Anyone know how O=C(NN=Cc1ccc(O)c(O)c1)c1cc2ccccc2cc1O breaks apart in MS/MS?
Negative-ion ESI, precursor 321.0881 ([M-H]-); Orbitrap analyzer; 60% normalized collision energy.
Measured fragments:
# +++ (30-100%)
143.0499 [C10H7O-]; 41.9982 [CNO-]; 134.0244 [C7H4NO2-]; 168.0451 [C11H6NO-]
# ++ (5-30%)
186.0556 [C11H8NO2-]; 133.0166 [C7H3NO2-]; 141.0342 [C10H5O-]; 136.0401 [C7H6NO2-]
